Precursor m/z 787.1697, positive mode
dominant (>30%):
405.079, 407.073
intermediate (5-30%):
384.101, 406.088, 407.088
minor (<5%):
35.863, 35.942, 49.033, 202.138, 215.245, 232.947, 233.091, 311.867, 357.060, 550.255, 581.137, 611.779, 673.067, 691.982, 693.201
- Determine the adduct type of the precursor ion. [2M+Na]+
- Deduce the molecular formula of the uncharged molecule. C18H17ClF2N2O3
- Give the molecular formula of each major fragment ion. 405.079 C18H17ClF2N2NaO3+
- Any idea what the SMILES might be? O=C(c1cccc(OCC(F)F)n1)N1CCC(Oc2ccccc2Cl)C1
- What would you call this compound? 2-[3-(2-chlorophenoxy)pyrrolidine-1-carbonyl]-6-(2,2-difluoroethoxy)pyridine
- Instrument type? Bruker timsTOF Pro 2
- Collision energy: stepped 20/40/60 eV
- Collision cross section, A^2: 251.6
